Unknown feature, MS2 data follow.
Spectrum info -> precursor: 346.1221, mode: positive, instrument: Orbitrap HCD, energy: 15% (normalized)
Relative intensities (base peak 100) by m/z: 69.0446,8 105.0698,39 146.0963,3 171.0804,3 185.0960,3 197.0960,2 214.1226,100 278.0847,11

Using [M+H]+, the arithmetic 346.1221 - 1.0073 gives 345.1148 Da for M.
Elemental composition C17H19N3O3S (+0.3 ppm, RDBE 10), picked from 38 formulas within 5 ppm.
How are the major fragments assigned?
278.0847 C14H16NO3S+, loss of C3H4N2
105.0698 C8H9+, loss of C9H11N3O3S
69.0446 C3H5N2+, loss of C14H15NO3S
Cleavage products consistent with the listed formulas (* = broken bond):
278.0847 *C(CNS(=O)(=O)Cc1cccc(C)c1)c1ccco1
105.0698 *Cc1cccc(C)c1
69.0446 *n1cccn1
The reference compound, Cc1cccc(CS(=O)(=O)NCC(c2ccco2)n2cccn2)c1, has the formula C17H19N3O3S.
